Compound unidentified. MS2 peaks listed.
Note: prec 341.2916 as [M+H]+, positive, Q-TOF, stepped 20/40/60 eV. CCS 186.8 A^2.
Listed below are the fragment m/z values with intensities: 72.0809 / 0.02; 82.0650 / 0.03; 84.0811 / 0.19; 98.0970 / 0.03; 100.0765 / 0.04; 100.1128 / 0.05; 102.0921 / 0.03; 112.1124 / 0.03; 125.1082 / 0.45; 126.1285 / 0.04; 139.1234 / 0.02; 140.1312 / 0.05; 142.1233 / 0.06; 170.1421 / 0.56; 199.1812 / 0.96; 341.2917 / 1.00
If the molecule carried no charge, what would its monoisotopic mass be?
340.2838
What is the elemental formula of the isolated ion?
C18H37N4O2+
Formula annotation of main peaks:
199.1812 C11H23N2O+, 170.1421 C9H18N2O+, 125.1082 C7H13N2+
Annotation, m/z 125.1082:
C7H13N2+
Neutral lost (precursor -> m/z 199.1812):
C7H14N2O
Provide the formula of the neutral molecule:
C18H36N4O2
DBE:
3
Substructures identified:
amide; alcohol; tertiary amine; piperazine
Q: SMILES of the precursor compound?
CCC1CN(C(C)C(=O)N2CCN(CC)CC2)CCN1CC(C)O
